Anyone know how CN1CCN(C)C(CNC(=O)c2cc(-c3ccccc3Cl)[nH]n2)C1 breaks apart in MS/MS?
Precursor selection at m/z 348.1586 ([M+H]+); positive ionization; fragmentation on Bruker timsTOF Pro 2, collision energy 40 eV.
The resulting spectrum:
Tall: 127.124 [C7H15N2+] / 205.017 [C10H6ClN2O+]
Medium: 70.067 [C4H8N+] / 82.066 [C5H8N+] / 84.082 [C5H10N+] / 96.082 [C6H10N+] / 113.108 [C6H13N2+] / 348.160 [C17H23ClN5O+]
CCS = 187.4
